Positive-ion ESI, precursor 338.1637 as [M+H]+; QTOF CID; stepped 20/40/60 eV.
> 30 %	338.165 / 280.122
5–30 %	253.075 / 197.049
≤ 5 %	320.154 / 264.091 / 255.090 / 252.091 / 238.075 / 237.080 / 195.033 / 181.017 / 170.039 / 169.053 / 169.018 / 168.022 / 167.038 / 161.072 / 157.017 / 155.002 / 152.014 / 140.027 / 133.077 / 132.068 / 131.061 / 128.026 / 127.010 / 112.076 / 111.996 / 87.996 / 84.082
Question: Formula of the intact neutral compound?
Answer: C17H24ClN3O2
Question: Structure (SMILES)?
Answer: CC1CN(c2ncc(C(=O)N3CCCCC3)cc2Cl)CC(C)O1
